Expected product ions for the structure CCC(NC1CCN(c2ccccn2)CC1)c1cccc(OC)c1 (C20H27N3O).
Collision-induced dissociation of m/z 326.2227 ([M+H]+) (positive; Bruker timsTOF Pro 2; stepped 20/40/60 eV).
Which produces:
strong (>30%): 121.065 149.097
medium (5-30%): 91.055 107.061 161.108 178.135 326.223
CCS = 178.3
